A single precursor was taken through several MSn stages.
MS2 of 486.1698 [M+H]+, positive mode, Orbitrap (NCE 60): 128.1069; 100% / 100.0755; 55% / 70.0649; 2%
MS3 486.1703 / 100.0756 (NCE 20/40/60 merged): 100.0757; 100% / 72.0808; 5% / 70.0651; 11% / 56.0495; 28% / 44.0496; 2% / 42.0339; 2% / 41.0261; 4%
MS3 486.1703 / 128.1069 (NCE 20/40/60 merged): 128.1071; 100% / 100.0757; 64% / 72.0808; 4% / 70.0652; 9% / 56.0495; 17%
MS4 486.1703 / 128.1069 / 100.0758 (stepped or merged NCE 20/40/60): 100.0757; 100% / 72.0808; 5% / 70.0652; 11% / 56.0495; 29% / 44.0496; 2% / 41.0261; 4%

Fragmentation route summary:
C24H26ClFN5O3+, minus C19H16ClFN4O2 gives C5H10NO+
C24H26ClFN5O3+, minus C17H12ClFN4O2 gives C7H14NO+, minus C2H4 gives C5H10NO+
{"formula": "C24H25ClFN5O3", "class": "Benzodiazines", "smiles": "C=CC(=O)Nc1cc2c(Nc3ccc(F)c(Cl)c3)ncnc2cc1OCCCN1CCOCC1", "name": "Canertinib"}
